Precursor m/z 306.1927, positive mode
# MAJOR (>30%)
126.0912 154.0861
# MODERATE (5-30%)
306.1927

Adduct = [M+H]+
Neutral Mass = 305.1852
Formula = C15H23N5O2
Fragments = 154.0861 C8H12NO2+; 126.0912 C7H12NO+
Rdbe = 7
Smiles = CCC(C(=O)N1CC(n2nc(C)nc2C)C1)N1CCCC1=O
Instrument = Orbitrap ID-X
Collision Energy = 15% (normalized)
